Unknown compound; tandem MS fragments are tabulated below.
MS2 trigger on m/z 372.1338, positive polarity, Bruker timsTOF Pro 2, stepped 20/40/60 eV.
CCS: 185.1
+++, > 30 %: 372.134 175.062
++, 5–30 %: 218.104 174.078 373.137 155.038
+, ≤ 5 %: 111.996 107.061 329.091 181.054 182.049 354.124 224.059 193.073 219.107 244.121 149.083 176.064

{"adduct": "[M+H]+", "precursor_ion": "C17H19ClN7O+", "fragments": "329.091 C15H14ClN6O+; 218.104 C10H12N5O+; 182.049 C8H9ClN3+; 181.054 C9H10ClN2+; 175.062 C8H7N4O+; 174.078 C8H8N5+; 155.038 C7H8ClN2+; 111.996 C5H3ClN+", "formula": "C17H18ClN7O", "rdbe": "12", "smiles": "Cc1cc(C)n2nc(C(=O)N3CCN(c4ccc(Cl)cn4)CC3)nc2n1"}
